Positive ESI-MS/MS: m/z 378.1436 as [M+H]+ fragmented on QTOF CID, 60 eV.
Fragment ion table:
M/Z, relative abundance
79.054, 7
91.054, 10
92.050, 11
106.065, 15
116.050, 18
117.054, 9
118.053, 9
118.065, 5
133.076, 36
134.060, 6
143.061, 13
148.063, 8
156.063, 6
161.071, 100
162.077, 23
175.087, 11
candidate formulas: C14H30ClFNO3PS (+1.8 ppm), C15H24ClN3O6 (+2.5 ppm), C19H18F3N3O2 (+3.2 ppm), C13H21ClFN7O3 (-4.0 ppm), C11H26Cl2FN7S (+8.4 ppm); 104 CHNOPSFCl formulas within 10 ppm
formula: C19H18F3N3O2
groups: amide; nitrile; benzene ring; pyridine; aryl fluoride
smiles: N(CC(F)F)(C(=O)CCc1c(C)[nH]c(=O)c(C#N)c1C)c1ccccc1F
name: 3-(5-cyano-2,4-dimethyl-6-oxo-1,6-dihydropyridin-3-yl)-N-(2,2-difluoroethyl)-N-(2-fluorophenyl)propanamide
